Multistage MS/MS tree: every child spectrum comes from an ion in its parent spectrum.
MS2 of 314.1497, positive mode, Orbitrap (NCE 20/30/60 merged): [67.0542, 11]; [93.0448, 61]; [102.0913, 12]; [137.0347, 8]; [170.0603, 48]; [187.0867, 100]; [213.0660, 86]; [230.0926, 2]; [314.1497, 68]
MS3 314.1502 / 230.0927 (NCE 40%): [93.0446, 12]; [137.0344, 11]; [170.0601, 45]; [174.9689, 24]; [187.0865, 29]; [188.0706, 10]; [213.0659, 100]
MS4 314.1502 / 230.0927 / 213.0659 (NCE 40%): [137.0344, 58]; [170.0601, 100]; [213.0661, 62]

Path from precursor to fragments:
C17H20N3O3+, minus C5H8O gives C12H12N3O2+, minus H3N gives C12H9N2O2+
adduct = [M+H]+
formula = C17H19N3O3
smiles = c1cc(NC(=O)NCC2CC(O)C2)nc(Oc2ccccc2)c1
name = 1-(6-phenoxypyridin-2-yl)-3-{[(1r,3r)-3-hydroxycyclobutyl]methyl}urea
